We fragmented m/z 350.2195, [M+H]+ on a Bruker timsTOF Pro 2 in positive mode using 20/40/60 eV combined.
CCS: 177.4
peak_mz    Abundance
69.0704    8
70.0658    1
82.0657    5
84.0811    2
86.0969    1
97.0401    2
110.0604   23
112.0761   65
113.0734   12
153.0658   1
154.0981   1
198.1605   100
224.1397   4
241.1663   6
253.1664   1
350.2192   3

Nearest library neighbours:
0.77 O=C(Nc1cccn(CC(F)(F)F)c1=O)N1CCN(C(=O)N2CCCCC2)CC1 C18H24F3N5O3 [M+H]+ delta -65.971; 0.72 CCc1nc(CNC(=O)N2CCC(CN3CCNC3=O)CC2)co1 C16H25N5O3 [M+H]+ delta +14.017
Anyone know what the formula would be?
C17H27N5O3
Which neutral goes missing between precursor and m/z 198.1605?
C7H8N2O2
What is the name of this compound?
N-[(2-ethyl-1,3-oxazol-5-yl)methyl]-4-(piperidine-1-carbonyl)piperazine-1-carboxamide
What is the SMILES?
CCc1ncc(CNC(=O)N2CCN(C(=O)N3CCCCC3)CC2)o1
